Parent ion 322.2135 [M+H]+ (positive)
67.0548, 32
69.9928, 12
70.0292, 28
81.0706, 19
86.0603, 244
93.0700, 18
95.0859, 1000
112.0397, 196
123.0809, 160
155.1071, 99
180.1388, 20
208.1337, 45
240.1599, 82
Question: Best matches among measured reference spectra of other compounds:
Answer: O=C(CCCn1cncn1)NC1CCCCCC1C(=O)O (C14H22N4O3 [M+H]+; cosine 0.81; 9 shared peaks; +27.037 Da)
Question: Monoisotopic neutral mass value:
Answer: 321.2052
Question: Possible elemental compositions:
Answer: C16H32ClNO3 (-2.6 ppm), C17H27N3O3 (+3.1 ppm), C15H29F2N3S (+3.7 ppm), C11H28N7O2P (+6.3 ppm), C10H24FN9O2 (+7.9 ppm); 15 CHNOPSFCl formulas within 10 ppm
Question: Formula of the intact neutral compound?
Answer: C17H27N3O3
Question: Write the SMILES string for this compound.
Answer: COC(=O)C1CCCCCC1NC(=O)CCCn1ccnc1C
Question: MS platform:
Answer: Bruker timsTOF Pro 2
Question: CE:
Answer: 40 eV
Question: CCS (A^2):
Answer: 176.3
